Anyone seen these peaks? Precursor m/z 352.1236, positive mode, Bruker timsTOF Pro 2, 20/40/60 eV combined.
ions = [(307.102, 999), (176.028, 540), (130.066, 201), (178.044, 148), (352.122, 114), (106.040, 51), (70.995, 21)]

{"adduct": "[M+H]+", "neutral_losses": "CH3NO (formamide (or NH3 + CO)) to 307.102", "formula": "C18H17N5OS", "smiles": "NC(=O)C1Cc2ccccc2CN1Cc1csc(-c2ncccn2)n1"}
